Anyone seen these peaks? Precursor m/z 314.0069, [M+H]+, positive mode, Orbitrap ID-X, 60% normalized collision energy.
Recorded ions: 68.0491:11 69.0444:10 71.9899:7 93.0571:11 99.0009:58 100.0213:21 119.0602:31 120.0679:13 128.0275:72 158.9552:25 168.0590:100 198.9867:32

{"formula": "C10H12BrN5S", "smiles": "Cc1nnc(N2CC(Cn3cc(Br)cn3)C2)s1"}
